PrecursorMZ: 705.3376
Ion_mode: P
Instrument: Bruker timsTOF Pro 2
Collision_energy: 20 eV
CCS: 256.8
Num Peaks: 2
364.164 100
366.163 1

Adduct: [2M+Na]+
Formula: C19H23N3O3
Precursor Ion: C38H46N6NaO6+
Fragments: 364.164 C19H23N3NaO3+
